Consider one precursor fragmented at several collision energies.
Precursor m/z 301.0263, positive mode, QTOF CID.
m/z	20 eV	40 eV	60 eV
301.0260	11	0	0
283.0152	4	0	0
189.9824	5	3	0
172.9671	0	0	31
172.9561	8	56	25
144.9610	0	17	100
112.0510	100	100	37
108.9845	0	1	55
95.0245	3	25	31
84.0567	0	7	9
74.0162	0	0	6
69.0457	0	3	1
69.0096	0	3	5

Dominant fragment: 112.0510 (C4H6N3O+) at low energy, 144.9610 (C6H3Cl2+) at high energy.
How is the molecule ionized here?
[M+H]+
Fragment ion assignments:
172.9561 C7H3Cl2O+, 144.9610 C6H3Cl2+, 112.0510 C4H6N3O+, 108.9845 C6H2Cl+, 95.0245 C4H3N2O+
Anyone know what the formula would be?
C11H10Cl2N4O2
Output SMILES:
Nc1nnc(CCNC(=O)c2cc(Cl)ccc2Cl)o1
